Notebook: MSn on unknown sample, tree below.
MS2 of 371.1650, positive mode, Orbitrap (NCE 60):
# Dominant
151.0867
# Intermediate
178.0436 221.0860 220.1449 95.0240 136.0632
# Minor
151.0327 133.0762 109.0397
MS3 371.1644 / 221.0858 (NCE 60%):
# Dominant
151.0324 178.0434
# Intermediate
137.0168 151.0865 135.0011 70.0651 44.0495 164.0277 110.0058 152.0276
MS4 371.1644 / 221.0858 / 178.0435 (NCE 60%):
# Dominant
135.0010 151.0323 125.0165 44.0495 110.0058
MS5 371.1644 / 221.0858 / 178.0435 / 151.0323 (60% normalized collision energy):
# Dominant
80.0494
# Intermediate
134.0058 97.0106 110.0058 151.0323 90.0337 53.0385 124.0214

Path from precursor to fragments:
C18H23N6OS+, minus C8H10N2O gives C10H13N4S+, minus C2H5N gives C8H8N3S+, minus CHN gives C7H7N2S+
Ion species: [M+H]+
Formula: C18H22N6OS
Write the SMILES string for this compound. CC(C)(C)c1[nH]ncc1C(=O)N1CCN(c2ncnc3sccc23)CC1
